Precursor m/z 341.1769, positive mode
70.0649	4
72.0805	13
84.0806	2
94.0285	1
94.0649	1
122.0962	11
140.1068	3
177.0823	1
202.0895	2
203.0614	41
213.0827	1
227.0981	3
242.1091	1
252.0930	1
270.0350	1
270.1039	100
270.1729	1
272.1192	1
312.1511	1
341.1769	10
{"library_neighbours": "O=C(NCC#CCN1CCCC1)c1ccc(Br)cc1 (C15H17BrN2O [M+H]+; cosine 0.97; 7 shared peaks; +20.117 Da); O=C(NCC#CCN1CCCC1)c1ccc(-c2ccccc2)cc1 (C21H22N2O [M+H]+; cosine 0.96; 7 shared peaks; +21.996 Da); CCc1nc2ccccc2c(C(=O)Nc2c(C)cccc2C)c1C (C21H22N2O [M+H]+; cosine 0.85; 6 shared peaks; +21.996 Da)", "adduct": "[M+H]+", "candidate_formulas": "C19H21FN4O (-0.9 ppm), C10H24N6O7 (-3.0 ppm), C16H27F3O2S (+3.6 ppm); 22 CHNOPSFCl formulas within 5 ppm", "formula": "C19H21FN4O", "fragments": "270.1039 C15H13FN3O+; 203.0614 C11H8FN2O+; 122.0962 C8H12N+; 72.0805 C4H10N+; 70.0649 C4H8N+", "diagnostic_ions": "70.0649 = pyrrolinium (proline/pyrrolidine immonium)", "smiles": "Cn1nc(-c2ccc(F)cc2)cc1C(=O)NCC#CCN1CCCC1", "instrument": "Orbitrap ID-X", "collision_energy": "NCE 30"}
